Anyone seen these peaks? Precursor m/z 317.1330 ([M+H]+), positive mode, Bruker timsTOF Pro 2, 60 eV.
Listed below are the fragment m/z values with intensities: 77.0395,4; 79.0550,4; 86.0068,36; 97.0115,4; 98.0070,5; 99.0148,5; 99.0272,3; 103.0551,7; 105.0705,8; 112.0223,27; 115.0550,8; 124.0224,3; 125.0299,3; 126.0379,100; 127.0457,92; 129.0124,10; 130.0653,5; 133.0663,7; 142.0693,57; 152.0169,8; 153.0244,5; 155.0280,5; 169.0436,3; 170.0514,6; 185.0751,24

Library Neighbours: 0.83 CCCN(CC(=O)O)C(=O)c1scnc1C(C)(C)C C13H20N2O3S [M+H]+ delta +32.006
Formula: C17H20N2O2S
Name: 4-tert-butyl-N-(2-hydroxy-2,3-dihydro-1H-inden-1-yl)-1,3-thiazole-5-carboxamide
Smiles: CC(C)(C)c1ncsc1C(=O)NC1c2ccccc2CC1O
